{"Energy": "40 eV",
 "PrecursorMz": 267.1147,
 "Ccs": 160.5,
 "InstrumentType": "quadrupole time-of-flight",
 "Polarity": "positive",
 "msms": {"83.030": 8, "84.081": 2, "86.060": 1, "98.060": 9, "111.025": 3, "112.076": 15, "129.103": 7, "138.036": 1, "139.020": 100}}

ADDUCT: [M+H]+
NEUTRAL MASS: 266.1067
PRECURSOR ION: C13H16FN2O3+
FRAGMENTS: 139.020 C7H4FO2+; 129.103 C6H13N2O+; 112.076 C6H10NO+; 98.060 C5H8NO+; 83.030 C5H4F+
DIAGNOSTIC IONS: 84.081 = tetrahydropyridinium (piperidine type)
FORMULA: C13H15FN2O3
RDBE: 7
GROUPS: amide, lactam, phenol, benzene ring, aryl fluoride
SMILES: c1ccc(O)c(C(=O)NC2CCC(=O)N(C)C2)c1F
NAME: 2-fluoro-6-hydroxy-N-(1-methyl-6-oxopiperidin-3-yl)benzamide
